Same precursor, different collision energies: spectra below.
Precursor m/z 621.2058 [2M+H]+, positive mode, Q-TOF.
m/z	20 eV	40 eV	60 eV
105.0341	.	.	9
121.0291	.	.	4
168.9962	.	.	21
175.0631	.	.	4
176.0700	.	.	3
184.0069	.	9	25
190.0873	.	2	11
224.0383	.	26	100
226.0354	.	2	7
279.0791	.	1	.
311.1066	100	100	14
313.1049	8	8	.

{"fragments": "224.0383 C10H10NO3S+, 190.0873 C11H12NO2+, 184.0069 C7H6NO3S+, 168.9962 C7H5O3S+", "formula": "C14H18N2O4S", "smiles": "C=CCNS(=O)(=O)c1cccc(C(=O)N2CC(OC)C2)c1"}
